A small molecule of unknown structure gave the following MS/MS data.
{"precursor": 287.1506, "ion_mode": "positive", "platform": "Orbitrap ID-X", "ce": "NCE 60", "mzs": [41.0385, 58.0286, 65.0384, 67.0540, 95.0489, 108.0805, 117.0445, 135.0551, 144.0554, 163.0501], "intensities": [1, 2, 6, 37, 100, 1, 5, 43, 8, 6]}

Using [M+H]+, the arithmetic 287.1506 - 1.0073 gives 286.1433 Da for M.
Tolerance 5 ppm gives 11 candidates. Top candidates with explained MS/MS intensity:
C15H18N4O2 +1.2 ppm, 100%
C12H19FN4O3 -2.8 ppm, 91%
C15H26OS2 +2.9 ppm, 69%
C13H23N2O3P -4.6 ppm, 91%
Taking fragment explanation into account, C15H18N4O2 ranks highest (+1.2 ppm; RDBE 9).
Formulas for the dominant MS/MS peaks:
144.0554 C8H6N3+, loss of C7H13NO2
135.0551 C7H7N2O+, loss of C8H12N2O
117.0445 C7H5N2+, loss of C8H14N2O2
95.0489 C6H7O+, loss of C9H12N4O
67.0540 C5H7+, loss of C10H12N4O2
65.0384 C5H5+, loss of C10H14N4O2
Pretty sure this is CNC(=O)C1CCCC1NC(=O)c1ccc2[nH]ccc2n1 - formula checks out as C15H18N4O2.
